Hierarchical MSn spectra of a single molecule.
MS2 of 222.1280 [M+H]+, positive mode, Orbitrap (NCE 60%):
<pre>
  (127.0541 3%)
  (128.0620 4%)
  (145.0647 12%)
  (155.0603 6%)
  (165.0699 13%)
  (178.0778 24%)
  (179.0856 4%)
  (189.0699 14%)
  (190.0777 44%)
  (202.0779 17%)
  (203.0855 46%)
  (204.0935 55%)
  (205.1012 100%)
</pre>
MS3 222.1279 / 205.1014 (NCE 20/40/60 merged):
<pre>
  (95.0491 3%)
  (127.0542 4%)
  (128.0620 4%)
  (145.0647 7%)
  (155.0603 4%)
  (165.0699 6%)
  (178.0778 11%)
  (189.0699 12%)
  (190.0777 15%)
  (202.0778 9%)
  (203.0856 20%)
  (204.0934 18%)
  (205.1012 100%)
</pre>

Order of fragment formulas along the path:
C16H16N+, minus H3N gives C16H13+
Which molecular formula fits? C16H15N
Structure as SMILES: CC12NC(Cc3ccccc31)c1ccccc12
